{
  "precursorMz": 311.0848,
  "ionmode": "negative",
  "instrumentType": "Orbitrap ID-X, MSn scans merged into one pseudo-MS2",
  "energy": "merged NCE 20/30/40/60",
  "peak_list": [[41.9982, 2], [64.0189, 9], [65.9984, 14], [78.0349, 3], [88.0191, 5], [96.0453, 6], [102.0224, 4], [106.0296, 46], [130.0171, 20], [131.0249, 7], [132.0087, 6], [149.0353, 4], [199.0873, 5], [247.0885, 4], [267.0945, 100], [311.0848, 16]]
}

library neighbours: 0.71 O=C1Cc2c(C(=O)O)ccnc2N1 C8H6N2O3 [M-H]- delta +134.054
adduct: [M-H]-
formula: C14H14F2N2O4
fragments: 267.0945 C13H13F2N2O2-, 199.0873 C12H11N2O-, 132.0087 C7H2NO2-, 131.0249 C7H3N2O-, 130.0171 C7H2N2O-, 106.0296 C6H4NO-, 102.0224 C6H2N2-, 88.0191 C6H2N-
neutral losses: CO2 (carbon dioxide) to 267.0945
diagnostic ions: 41.9982 = cyanate
smiles: C=CCC(C)(NC(=O)c1cc2occ(C(=O)O)c2[nH]1)C(F)F
